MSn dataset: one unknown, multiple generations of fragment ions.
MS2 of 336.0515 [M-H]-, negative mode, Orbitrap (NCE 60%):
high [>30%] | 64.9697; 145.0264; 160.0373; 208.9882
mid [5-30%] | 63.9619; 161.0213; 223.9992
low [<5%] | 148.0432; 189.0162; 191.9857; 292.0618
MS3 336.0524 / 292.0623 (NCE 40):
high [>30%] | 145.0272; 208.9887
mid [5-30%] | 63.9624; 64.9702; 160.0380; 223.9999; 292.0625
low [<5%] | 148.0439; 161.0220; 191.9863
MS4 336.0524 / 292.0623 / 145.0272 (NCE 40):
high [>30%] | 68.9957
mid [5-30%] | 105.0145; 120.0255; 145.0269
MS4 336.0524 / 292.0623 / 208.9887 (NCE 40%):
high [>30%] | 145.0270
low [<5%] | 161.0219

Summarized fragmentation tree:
C13H13F3NO4S-, minus CO2 gives C12H13F3NO2S-, minus C5H9NO2S gives C7H4F3-
C13H13F3NO4S-, minus CO2 gives C12H13F3NO2S-, minus C5H9N gives C7H4F3O2S-
{"formula": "C13H14F3NO4S", "smiles": "O=C(O)CC1CCCN1S(=O)(=O)c1cccc(C(F)(F)F)c1"}
